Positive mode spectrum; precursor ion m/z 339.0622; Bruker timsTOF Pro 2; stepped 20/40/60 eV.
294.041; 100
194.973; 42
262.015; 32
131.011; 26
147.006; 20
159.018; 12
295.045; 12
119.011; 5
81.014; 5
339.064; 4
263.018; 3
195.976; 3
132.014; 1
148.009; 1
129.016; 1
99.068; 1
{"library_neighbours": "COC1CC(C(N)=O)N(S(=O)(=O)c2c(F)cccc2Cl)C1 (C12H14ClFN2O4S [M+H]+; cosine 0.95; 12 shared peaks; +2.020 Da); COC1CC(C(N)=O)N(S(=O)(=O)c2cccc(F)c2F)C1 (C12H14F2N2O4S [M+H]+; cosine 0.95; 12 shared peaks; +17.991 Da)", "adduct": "[M+H]+", "candidate_formulas": "C12H13F3N2O4S (+0.3 ppm), C14H11F5O4 (-8.4 ppm), C7H11ClF4N6O3 (+9.5 ppm), C14H12ClFN4O3 (-9.7 ppm); 124 CHNOPSFCl formulas within 10 ppm", "formula": "C12H13F3N2O4S", "fragments": "294.041 C11H11F3NO3S+; 262.015 C10H7F3NO2S+; 194.973 C6H2F3O2S+", "groups": "amide; methoxy; sulfonamide; benzene ring; pyrrolidine; aryl fluoride", "smiles": "O=S(=O)(c1ccc(F)c(F)c1F)N1CC(OC)CC1C(N)=O"}
